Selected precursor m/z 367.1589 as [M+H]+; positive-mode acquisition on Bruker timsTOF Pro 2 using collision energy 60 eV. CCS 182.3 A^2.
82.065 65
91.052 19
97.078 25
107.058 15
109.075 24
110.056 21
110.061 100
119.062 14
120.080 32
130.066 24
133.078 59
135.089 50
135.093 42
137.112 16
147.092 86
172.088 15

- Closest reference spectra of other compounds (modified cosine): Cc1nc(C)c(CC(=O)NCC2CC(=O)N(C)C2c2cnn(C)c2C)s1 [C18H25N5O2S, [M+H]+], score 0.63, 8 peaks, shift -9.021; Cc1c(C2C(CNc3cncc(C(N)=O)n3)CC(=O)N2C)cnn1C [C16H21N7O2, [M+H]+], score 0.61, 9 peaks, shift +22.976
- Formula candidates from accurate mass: C19H24ClFN2O2 (+1.6 ppm), C17H20F2N4O3 (+3.5 ppm), C11H22N6O8 (+4.7 ppm), C15H20ClFN8 (+8.9 ppm); 83 CHNOPSFCl formulas within 10 ppm
- Elemental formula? C17H20F2N4O3
- For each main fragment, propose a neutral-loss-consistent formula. 110.061 C6H8NO+, 97.078 C5H9N2+
- If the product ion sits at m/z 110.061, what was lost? C11H13F2N3O2
- Groups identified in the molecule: amide; lactam; furan; pyrazole
- Translate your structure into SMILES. Cc1c(C2C(CNC(=O)c3ccc(C(F)F)o3)CC(=O)N2C)cnn1C
